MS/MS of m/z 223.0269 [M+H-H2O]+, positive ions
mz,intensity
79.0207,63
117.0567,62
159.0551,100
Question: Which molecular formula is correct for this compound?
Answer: C10H9ClN2O3
Question: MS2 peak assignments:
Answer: 159.0551 C9H7N2O+; 117.0567 C8H7N+
Question: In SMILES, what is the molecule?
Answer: O=C(O)c1ccc(Cl)c(N2CCNC2=O)c1
Question: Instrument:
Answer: Orbitrap ID-X
Question: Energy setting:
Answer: NCE 60
